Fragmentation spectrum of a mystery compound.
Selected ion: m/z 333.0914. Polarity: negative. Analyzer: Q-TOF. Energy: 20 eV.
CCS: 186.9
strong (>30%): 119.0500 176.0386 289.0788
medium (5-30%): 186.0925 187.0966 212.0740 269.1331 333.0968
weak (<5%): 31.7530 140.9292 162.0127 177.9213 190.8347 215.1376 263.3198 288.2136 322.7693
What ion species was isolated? [M-H]-
Neutral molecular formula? C16H18N2O4S
Structural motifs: amide; benzene ring
SMILES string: CC(C(=O)NC1CC1)S(=O)(=O)Cc1cc(-c2ccccc2)on1
